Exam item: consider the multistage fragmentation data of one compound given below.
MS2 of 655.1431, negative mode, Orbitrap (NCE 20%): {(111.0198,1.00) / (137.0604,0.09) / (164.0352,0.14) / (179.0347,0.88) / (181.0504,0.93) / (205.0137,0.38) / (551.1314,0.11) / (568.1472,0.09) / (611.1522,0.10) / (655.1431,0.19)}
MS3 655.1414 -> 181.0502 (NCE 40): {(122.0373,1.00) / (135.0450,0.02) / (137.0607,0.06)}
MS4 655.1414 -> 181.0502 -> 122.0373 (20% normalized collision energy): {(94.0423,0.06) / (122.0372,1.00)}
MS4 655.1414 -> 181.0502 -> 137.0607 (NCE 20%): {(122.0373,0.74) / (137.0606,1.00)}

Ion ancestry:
C30H27N2O15- -(C21H18N2O11)-> C9H9O4- -(C2H3O2)-> C7H6O2-
C30H27N2O15- -(C21H18N2O11)-> C9H9O4- -(CO2)-> C8H9O2-
Give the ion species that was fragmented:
[M-H]-
Give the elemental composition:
C30H28N2O15
Q: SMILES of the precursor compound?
C=C(Oc1cc(C(=O)OCC2OC(n3ccc(=O)[nH]c3=O)C(OC(C)=O)C2OC(=O)c2c(C)cc(O)cc2OC)ccc1O)C(=O)O
